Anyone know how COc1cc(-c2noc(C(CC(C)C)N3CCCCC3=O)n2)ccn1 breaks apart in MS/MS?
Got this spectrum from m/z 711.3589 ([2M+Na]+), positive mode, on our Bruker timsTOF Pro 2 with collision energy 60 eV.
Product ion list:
367.1745 : 100%; 218.1154 : 9%; 172.0498 : 6%; 168.1399 : 3%; 168.1466 : 2%
Ion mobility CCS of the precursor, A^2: 253.0
